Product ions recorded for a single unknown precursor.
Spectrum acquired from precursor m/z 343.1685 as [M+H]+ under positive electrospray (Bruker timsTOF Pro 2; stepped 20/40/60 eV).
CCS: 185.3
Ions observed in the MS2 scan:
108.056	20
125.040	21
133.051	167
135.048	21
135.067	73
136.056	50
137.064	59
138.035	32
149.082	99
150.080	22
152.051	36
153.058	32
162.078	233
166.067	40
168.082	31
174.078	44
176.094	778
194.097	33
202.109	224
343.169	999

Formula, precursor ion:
C17H20FN6O+
What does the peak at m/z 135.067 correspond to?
C6H7N4+
Going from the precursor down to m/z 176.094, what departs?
C9H10FNO
Proposed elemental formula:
C17H19FN6O
How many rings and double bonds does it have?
11
Anyone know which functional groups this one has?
methoxy; aniline nitrogen; benzene ring; piperazine; pyrazole; pyrimidine; aryl fluoride
Identify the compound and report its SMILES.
COc1cc(N2CCN(c3ncnc4c3cnn4C)CC2)ccc1F
